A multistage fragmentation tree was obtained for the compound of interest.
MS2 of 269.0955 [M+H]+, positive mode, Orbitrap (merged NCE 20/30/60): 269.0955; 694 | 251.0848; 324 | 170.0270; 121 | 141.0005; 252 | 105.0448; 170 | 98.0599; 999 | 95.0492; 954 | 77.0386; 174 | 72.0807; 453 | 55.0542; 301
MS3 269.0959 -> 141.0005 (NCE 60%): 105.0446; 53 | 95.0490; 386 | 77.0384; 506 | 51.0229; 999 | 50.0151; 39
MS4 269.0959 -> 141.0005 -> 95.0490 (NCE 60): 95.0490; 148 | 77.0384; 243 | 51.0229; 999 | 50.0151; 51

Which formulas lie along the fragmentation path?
C12H17N2O3S+ -(C6H12N2O)-> C6H5O2S+
1. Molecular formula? C12H16N2O3S
2. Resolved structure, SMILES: c1ccc(S(=O)(=O)NCC(=O)N2CCCC2)cc1
